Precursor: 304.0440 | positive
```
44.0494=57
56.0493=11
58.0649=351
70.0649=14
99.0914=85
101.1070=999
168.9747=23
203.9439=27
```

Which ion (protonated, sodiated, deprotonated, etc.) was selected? [M+H]+
What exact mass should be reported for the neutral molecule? 303.0364
Possible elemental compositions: C9H18ClNO4S2 (+0.5 ppm), C15H10FNO3S (+0.6 ppm), C12H15Cl2N3S (+1.2 ppm), C12H11F2NO4S (-3.2 ppm); 31 CHNOPSFCl formulas within 5 ppm
Molecular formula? C12H15Cl2N3S
Which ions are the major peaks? 101.1070 C5H13N2+; 99.0914 C5H11N2+; 58.0649 C3H8N+
How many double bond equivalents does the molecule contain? 6
Connectivity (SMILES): CN1CCN(C(=S)Nc2ccc(Cl)c(Cl)c2)CC1
MS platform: Orbitrap ID-X
CE: 60% (normalized)
